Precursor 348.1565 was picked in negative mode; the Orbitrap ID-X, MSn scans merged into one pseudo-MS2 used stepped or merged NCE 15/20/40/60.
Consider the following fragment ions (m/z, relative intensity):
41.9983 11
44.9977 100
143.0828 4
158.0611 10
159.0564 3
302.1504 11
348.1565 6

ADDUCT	[M+HCOO]-
NEUTRAL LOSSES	CH2O2 (formic acid from the adduct) to 302.1504
FORMULA	C16H21N3O3
SMILES	O=C(NCC1CCCO1)NC1CC(=O)N(c2ccccc2)C1
